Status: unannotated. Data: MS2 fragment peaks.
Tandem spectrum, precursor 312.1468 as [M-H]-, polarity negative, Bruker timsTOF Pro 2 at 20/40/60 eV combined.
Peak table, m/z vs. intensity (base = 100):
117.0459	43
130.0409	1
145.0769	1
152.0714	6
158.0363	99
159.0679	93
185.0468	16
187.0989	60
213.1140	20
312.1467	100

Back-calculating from [M-H]-, 312.1468 + 1.0073 yields a neutral mass of 313.1541 Da.
Formula: C16H19N5O2, +0.6 ppm, RDBE 10 (one of 25 candidates at 10 ppm).
Diagnostic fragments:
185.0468 C9H5N4O-, loss of C7H13NO
159.0679 C8H7N4-, loss of C8H11NO2
152.0714 C8H10NO2-, loss of C8H8N4
117.0459 C7H5N2-, loss of C9H13N3O2
The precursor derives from N-ethyl-N-(2-methylprop-2-en-1-yl)-N'-[4-(1H-1,2,4-triazol-1-yl)phenyl]ethanediamide (C16H19N5O2), SMILES C=C(C)CN(CC)C(=O)C(=O)Nc1ccc(-n2cncn2)cc1.
